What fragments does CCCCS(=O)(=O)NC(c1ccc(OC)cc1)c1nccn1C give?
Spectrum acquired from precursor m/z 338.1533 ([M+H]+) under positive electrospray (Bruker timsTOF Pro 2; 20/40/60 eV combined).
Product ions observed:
201.1028 [1.000]
186.0792 [0.245]
170.0844 [0.239]
157.0766 [0.175]
158.0840 [0.140]
185.0714 [0.079]
155.0608 [0.065]
132.0687 [0.039]
338.1542 [0.028]
CCS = 180.5
